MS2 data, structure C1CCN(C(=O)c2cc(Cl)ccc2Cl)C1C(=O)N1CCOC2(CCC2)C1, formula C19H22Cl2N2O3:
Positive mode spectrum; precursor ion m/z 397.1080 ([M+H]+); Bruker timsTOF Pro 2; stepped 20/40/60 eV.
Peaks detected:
+++ (>30%): 172.9561 242.0141
++ (5-30%): 144.9609 270.0089
+ (<5%): 397.1085
